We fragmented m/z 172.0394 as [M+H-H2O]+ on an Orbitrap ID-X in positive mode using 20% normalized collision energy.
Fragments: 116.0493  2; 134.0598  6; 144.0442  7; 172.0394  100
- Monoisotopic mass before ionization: 189.0426
- Which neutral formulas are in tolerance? C10H7NO3 (+0.5 ppm), C8H9F2NS (+1.6 ppm), C5H10F3NOS (-4.4 ppm)
- Give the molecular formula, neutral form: C10H7NO3
- Which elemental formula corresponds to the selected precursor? C10H6NO2+
- Annotate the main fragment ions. 144.0442 C9H6NO+
- Can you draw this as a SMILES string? O=C(O)c1ccc2cccnc2c1O
